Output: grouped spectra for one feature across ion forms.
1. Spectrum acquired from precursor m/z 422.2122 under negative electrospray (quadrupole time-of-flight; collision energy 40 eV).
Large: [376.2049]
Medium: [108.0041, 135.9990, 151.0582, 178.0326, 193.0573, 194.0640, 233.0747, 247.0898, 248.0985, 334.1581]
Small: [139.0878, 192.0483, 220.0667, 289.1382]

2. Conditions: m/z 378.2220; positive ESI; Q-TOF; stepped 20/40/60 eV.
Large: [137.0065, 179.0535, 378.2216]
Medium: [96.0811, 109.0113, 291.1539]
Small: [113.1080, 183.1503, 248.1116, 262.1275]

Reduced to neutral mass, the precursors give 377.2140 from 422.2122 as [M+HCOO]-, 377.2147 from 378.2220 as [M+H]+.
{"formula": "C20H31N3O2S", "fragments": "from the [M+HCOO]- precursor, 376.2049 C20H30N3O2S-, 194.0640 C10H12NOS-, 193.0573 C10H11NOS-, 178.0326 C9H8NOS-, 151.0582 C9H11S-", "smiles": "CCCNC(=O)CN1CCC(NC(=O)c2ccc(SC(C)C)cc2)CC1", "name": "4-(propan-2-ylsulfanyl)-N-{1-[(propylcarbamoyl)methyl]piperidin-4-yl}benzamide"}
